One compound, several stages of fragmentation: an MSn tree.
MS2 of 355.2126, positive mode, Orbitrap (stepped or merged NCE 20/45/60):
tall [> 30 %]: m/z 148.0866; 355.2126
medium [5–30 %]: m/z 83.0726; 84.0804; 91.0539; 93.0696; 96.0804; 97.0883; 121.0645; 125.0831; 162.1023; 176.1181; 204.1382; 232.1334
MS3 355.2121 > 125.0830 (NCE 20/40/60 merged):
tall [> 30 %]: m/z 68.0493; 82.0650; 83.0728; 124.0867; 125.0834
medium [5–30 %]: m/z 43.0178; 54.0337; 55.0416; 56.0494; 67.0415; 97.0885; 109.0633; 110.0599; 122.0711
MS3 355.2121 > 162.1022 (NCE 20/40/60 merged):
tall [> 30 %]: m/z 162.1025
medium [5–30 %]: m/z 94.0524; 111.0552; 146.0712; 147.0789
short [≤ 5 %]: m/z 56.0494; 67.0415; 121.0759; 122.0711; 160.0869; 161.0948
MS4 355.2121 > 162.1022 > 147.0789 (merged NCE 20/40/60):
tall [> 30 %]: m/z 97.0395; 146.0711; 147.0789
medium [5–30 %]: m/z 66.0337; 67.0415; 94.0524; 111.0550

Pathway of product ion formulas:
C20H27N4O2+ -(C11H15NO2)-> C9H12N3+ -(CH3)-> C8H9N3+
{"adduct": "[M+H]+", "formula": "C20H26N4O2", "smiles": "Cc1cnc(N(C)C2CCCN(C(=O)COc3ccccc3C)C2)nc1", "name": "1-{3-[methyl(5-methylpyrimidin-2-yl)amino]piperidin-1-yl}-2-(2-methylphenoxy)ethan-1-one"}
